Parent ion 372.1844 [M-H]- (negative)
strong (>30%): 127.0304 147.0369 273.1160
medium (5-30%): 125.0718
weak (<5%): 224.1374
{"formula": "C19H24FN5O2", "smiles": "CC(C)(C)NC(=O)N1CCC(NC(=O)c2cc3nccnc3cc2F)CC1", "instrument": "Bruker timsTOF Pro 2", "collision_energy": "stepped 20/40/60 eV", "ccs": "201.7"}
